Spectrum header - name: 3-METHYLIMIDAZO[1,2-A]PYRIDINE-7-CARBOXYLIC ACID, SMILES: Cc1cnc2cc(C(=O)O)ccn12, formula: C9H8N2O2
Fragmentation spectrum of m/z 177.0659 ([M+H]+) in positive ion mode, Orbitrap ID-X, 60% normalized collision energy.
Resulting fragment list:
strong (>30%): 96.0441 131.0601 [C8H7N2+] 133.0758 [C8H9N2+]
medium (5-30%): 66.0335 78.0335 86.0033 118.0523 [C7H6N2+] 132.0680 [C8H8N2+] 149.0708 [C8H9N2O+] 177.0659 [C9H9N2O2+]
